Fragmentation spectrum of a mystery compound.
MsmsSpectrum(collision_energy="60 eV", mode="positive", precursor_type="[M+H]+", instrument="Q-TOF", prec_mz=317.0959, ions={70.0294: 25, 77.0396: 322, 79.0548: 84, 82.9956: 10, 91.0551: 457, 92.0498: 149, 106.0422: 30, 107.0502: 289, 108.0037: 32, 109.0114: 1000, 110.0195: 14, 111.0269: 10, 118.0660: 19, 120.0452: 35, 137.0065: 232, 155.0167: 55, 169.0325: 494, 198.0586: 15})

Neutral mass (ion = [M+H]+): 317.0959 - 1.0073 = 316.0886 Da.
Formula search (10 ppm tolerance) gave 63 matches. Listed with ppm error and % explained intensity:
C16H16N2O3S +1.5 ppm, 100%
C13H17FN2O4S -2.2 ppm, 100%
C14H21O4PS -3.8 ppm, 93%
C11H17ClN6OS +4.2 ppm, 100%
C10H17N6O2PS +4.7 ppm, 100%
Parsimony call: C16H16N2O3S (+1.5 ppm, RDBE 10) beats C13H17FN2O4S, which covers the fragments equally but needs more heteroatom kinds.
The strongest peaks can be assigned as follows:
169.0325 C8H9O2S+, loss of C8H8N2O
155.0167 C7H7O2S+, loss of C9H10N2O
137.0065 C7H5OS+, loss of C9H12N2O2
120.0452 C7H6NO+, loss of C9H11NO2S
109.0114 C6H5S+, loss of C10H12N2O3
92.0498 C6H6N+, loss of C10H11NO3S
91.0551 C7H7+, loss of C9H10N2O3S; benzyl/tropylium
79.0548 C6H7+, loss of C10H10N2O3S
77.0396 C6H5+, loss of C10H12N2O3S; phenyl
Proposed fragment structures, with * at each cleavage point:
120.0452 *C(=O)Nc1ccccc1
92.0498 *Nc1ccccc1
91.0551 *Cc1ccccc1*
79.0548 *c1ccccc1
Spectrum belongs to 1,1-dioxo-N-phenyl-2,3,4,5-tetrahydro-1lambda6,4-benzothiazepine-4-carboxamide (C16H16N2O3S); structure given as O=C(Nc1ccccc1)N1CCS(=O)(=O)c2ccccc2C1.
